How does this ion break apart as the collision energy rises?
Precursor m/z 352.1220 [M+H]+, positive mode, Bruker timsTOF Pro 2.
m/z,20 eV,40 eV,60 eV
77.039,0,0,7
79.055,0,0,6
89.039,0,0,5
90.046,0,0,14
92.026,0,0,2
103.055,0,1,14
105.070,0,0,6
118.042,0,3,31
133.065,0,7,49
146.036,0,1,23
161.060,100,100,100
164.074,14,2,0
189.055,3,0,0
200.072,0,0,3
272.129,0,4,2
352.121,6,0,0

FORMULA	C17H21NO5S
SMILES	c1cc(OC)cc2occ(CC(=O)N(CC)C3CCS(=O)(=O)C3)c12
